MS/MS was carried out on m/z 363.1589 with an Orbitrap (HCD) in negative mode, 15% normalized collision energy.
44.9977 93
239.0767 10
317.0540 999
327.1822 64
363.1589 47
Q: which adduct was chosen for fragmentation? [M+Cl]-. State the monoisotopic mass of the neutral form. 328.1899. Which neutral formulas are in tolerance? C18H32OS2 (+0.1 ppm), C18H24N4O2 (-1.3 ppm), C13H24F4N4O (+2.7 ppm), C15H30F2O3S (+3.4 ppm), C13H27F3N4S (-4.1 ppm); 17 CHNOPSFCl formulas within 5 ppm. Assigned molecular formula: C18H24N4O2. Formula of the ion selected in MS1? C18H24ClN4O2-.
